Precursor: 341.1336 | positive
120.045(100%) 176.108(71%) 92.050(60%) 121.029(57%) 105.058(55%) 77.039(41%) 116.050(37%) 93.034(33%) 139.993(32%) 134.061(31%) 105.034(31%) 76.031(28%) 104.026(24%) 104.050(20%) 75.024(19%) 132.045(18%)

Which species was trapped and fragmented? [M+H]+. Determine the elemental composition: C16H21FN2O3S. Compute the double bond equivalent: 7. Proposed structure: CC(C)CNS(=O)(=O)c1ccc(C(=O)N2CCC=C(F)C2)cc1. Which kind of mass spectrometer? Bruker timsTOF Pro 2. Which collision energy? 60 eV. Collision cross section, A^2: 187.8.
